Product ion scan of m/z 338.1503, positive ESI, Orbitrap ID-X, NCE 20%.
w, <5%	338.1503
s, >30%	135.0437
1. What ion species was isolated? [M+H]+
2. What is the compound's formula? C19H19N3O3
3. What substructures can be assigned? amide; methoxy; benzene ring
4. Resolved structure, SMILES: COc1ccc(C(=O)Nc2nnc(Cc3ccc(C)cc3C)o2)cc1
